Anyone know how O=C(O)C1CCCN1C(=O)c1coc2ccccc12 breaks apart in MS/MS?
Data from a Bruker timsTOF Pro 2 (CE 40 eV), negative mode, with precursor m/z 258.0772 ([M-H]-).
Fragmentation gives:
dominant: 186.0921 [C12H12NO-]
intermediate: 93.0340 / 106.0420 / 107.0499 / 117.0355 [C8H5O-] / 133.0288 / 133.0667 / 143.0499 / 144.0456 [C9H6NO-] / 158.0613 [C10H8NO-] / 158.0748 / 159.0817 / 166.0647 [C12H8N-] / 184.0760 [C12H10NO-] / 186.0559 [C11H8NO2-]
minor: 108.0452 [C6H6NO-] / 118.0300 / 130.0418 / 131.0510 / 214.0858 [C13H12NO2-]
